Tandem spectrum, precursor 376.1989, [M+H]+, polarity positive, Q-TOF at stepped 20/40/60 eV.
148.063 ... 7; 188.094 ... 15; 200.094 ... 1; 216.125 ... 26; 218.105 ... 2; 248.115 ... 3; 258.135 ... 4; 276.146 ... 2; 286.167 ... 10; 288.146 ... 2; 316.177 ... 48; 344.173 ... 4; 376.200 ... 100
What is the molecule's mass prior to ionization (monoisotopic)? 375.1907
Formula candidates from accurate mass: C19H21N9 (-1.0 ppm), C18H25N5O4 (+2.6 ppm), C14H31ClFN3O5 (-5.3 ppm), C13H31F2N5OS2 (-5.8 ppm), C15H29N5O4S (-6.4 ppm); 56 CHNOPSFCl formulas within 10 ppm
Deduce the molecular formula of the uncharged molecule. C18H25N5O4
Product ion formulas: 316.177 C16H22N5O2+; 286.167 C15H20N5O+; 216.125 C11H14N5+; 188.094 C9H10N5+; 148.063 C6H6N5+
Present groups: ester; alcohol; methoxy; piperidine; imidazole; pyrimidine
Structure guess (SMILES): COC(=O)C1(C)CCCN(c2ncnc3c2ncn3CC2(CO)COC2)C1
